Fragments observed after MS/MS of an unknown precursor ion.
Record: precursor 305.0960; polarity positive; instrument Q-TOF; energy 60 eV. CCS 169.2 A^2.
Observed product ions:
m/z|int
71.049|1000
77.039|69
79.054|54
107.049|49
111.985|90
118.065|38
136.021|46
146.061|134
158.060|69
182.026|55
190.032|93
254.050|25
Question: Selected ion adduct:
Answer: [M+H]+
Question: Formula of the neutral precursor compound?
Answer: C15H16N2O3S
Question: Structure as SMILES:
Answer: Cc1cccc(O)c1NC(=O)c1csc(C2CCCO2)n1
